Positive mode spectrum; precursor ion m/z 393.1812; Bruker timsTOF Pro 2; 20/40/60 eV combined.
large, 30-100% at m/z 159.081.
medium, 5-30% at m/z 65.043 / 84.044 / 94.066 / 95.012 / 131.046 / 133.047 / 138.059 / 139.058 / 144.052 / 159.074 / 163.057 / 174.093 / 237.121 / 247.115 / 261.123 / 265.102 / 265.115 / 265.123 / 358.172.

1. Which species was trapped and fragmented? [M+H]+
2. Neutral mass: 392.1736
3. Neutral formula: C23H24N2O4
4. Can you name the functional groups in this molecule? amide, lactam, benzene ring, furan
5. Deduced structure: Cc1c(C(C)NC(=O)COc2cccc(N3CCCC3=O)c2)oc2ccccc12
6. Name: N-[(1S)-1-(3-methyl-1-benzofuran-2-yl)ethyl]-2-[3-(2-oxopyrrolidin-1-yl)phenoxy]acetamide
